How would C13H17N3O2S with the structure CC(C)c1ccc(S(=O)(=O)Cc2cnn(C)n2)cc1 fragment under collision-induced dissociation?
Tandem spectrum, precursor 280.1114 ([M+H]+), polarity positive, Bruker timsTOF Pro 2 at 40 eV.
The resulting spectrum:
- S [> 30 %]: 96.0565 [C4H6N3+]
- M [5–30 %]: 69.0457; 104.0626 [C8H8+]; 117.0705 [C9H9+]; 118.0782 [C9H10+]; 139.0218 [C7H7OS+]; 152.0297; 167.0534 [C9H11OS+]
